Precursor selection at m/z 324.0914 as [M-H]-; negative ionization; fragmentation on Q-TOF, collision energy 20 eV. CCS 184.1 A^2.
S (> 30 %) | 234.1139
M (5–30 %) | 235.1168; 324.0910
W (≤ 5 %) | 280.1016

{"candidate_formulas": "C15H19NO5S (+0.9 ppm), C8H17ClFN9S (-4.1 ppm), C13H18F3NO3S (+8.4 ppm); 58 CHNOPSFCl formulas within 10 ppm", "formula": "C15H19NO5S", "fragments": "234.1139 C13H16NO3-", "groups": "carboxylic acid, amide, methoxy, thioether, benzene ring", "smiles": "CCOc1ccc(C(=O)NC2(C(=O)O)CCSC2)cc1OC"}
